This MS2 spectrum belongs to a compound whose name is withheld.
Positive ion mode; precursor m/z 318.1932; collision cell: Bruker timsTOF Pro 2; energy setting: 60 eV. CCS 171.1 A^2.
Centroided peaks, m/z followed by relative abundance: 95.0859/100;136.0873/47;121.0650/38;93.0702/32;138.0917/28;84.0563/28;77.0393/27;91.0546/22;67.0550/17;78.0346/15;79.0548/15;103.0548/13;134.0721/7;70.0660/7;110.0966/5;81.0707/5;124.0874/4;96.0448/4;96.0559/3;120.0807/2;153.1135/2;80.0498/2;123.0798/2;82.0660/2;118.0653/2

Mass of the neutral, [M+H]+ basis: 318.1932 - 1.0073 = 317.1859 Da
How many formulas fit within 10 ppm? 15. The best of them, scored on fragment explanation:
C13H24FN5O3 -1.2 ppm, 97%
C16H23N5O2 +2.4 ppm, 100%
C11H21F2N9 -9.1 ppm, 100%
In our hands C16H23N5O2 and C11H21F2N9 covered the product ions equally; we went with C16H23N5O2 (+2.4 ppm, RDBE 8).
Peak-by-peak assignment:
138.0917 C8H12NO+, loss of C8H12N4O
136.0873 C7H10N3+, loss of C9H14N2O2
121.0650 C8H9O+, loss of C8H15N5O
95.0859 C7H11+, loss of C9H13N5O2
93.0702 C7H9+, loss of C9H15N5O2
84.0563 C3H6N3+, loss of C13H18N2O2
77.0393 C6H5+, loss of C10H19N5O2
Which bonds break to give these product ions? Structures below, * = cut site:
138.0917 *C12CCCCC1NC(=O)C2
136.0873 *CCCC(*)c1n[nH]c(C)n1
84.0563 *c1n[nH]c(C)n1
The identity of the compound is C1CCC(c2n[nH]c(C)n2)N1C(=O)C12CCCCC1NC(=O)C2, formula C16H23N5O2.
